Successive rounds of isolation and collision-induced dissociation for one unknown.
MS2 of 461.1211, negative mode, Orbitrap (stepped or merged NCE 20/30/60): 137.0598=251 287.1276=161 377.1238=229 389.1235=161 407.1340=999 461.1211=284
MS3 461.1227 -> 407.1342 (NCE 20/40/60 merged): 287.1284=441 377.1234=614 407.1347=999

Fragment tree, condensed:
C20H26ClO10- -(ClH3O)-> C20H23O9-
Adduct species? [M+Cl]-. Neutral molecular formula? C20H26O10. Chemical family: Lipids and lipid-like molecules > Prenol lipids. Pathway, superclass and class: Terpenoids; Triterpenoids. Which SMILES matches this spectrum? CC1=CC(=O)C(O)C2(C)C1CC1OC(=O)C(O)C3(O)C4(CO)OCC13C2C(O)C4O. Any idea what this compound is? yadanziolide A.
